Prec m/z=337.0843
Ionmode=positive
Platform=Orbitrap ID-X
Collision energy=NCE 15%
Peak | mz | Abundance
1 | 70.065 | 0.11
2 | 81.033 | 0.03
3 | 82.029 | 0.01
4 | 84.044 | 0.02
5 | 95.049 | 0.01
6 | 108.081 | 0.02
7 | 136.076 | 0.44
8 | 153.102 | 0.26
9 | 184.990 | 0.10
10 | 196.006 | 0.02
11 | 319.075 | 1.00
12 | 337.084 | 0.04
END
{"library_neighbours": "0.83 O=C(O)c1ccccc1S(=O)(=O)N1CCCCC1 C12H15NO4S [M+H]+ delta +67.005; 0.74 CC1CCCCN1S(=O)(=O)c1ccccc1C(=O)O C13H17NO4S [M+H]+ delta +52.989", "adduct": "[M+H]+", "candidate_formulas": "C9H17N6O4PS (+0.2 ppm), C15H16N2O5S (-2.9 ppm), C19H8N6O (+3.2 ppm); 50 CHNOPSFCl formulas within 5 ppm", "formula": "C15H16N2O5S", "fragments": "319.075 C15H15N2O4S+; 153.102 C8H13N2O+; 136.076 C8H10NO+", "diagnostic_ions": "70.065 = pyrrolinium (proline/pyrrolidine immonium)", "smiles": "Cc1cc(C2CCCN2S(=O)(=O)c2ccccc2C(=O)O)on1"}
